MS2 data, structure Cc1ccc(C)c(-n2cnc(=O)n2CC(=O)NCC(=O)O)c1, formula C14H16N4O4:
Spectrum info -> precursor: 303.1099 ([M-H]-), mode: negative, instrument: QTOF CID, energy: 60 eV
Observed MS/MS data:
# S (above 30% of base peak)
130.066, 145.077
# M (5-30%)
74.024 [C2H4NO2-], 79.031, 82.017 [C3H2N2O-], 105.070 [C8H9-], 120.082, 144.069, 161.072
# W (below 5%)
129.057, 133.062, 133.066, 143.060, 155.062, 157.074 [C5H9N4O2-]
CCS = 173.2
